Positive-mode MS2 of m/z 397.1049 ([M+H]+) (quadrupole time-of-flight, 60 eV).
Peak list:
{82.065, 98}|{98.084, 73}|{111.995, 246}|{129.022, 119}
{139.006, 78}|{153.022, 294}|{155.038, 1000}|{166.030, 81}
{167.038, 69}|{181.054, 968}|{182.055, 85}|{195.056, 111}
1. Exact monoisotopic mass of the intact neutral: 396.0965
2. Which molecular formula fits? C18H16ClF3N4O
3. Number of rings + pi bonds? 11
4. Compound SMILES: FC(F)(F)c1ccc2oc(CN3CCN(c4ncccc4Cl)CC3)nc2c1
